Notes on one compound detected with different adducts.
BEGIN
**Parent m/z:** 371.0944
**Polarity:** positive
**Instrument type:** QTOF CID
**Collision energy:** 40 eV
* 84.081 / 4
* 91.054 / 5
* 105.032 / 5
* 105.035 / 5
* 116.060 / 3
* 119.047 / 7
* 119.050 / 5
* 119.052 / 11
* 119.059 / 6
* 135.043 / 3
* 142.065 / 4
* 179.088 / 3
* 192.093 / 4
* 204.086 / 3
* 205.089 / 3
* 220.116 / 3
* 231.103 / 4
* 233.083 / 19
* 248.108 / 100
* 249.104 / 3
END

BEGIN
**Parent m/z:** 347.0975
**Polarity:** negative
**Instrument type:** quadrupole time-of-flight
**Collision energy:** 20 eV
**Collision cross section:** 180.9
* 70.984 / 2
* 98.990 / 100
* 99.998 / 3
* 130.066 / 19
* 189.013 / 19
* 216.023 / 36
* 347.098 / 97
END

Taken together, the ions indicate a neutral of 348.1052 from 371.0944 as [M+Na]+, 348.1048 from 347.0975 as [M-H]-.
What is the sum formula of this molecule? C19H16N4OS. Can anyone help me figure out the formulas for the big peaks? from the [M-H]- precursor, 216.023 C10H6N3OS-, 130.066 C9H8N-, 99.998 C2H2N3S-. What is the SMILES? C#Cc1cccc(N(C)C(=O)c2ccccc2CSc2nnc[nH]2)c1.
